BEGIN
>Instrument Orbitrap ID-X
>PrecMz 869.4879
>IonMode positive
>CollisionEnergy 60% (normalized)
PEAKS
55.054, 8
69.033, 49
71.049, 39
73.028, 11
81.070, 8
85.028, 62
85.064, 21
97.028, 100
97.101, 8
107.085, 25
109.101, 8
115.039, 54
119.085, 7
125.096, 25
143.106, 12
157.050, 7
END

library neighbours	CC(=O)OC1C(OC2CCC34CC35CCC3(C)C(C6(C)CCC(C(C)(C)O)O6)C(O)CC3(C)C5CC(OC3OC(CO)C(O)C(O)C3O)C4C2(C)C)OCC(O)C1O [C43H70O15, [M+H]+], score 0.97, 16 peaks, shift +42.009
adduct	[M+H]+
neutral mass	868.4820
formula	C45H72O16
precursor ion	C45H73O16+
fragments	115.039 C5H7O3+, 97.028 C5H5O2+, 85.028 C4H5O2+, 71.049 C4H7O+, 69.033 C4H5O+
class	Steroidal glycosides
smiles	CC(=O)OC1C(O)COC(OC2CCC34CC35CCC3(C)C(C6(C)CCC(C(C)(C)O)O6)C(O)CC3(C)C5CC(OC3OC(CO)C(O)C(O)C3O)C4C2(C)C)C1OC(C)=O
name	Astragaloside I
reported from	Astragalus mongholicus, Astragalus membranaceus and others
